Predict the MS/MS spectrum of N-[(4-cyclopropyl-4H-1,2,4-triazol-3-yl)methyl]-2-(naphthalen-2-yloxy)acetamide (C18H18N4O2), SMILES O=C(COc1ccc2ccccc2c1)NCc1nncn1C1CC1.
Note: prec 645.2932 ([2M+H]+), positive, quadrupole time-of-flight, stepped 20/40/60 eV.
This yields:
S above 30% of base peak: m/z 323.150 [C18H19N4O2+]
M 5-30%: m/z 139.098 [C6H11N4+], 151.098 [C7H11N4+]
W below 5%: m/z 110.071 [C5H8N3+], 122.072 [C6H8N3+], 137.083 [C6H9N4+], 157.064 [C11H9O+], 180.101, 295.155 [C17H19N4O+]
CCS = 236.4
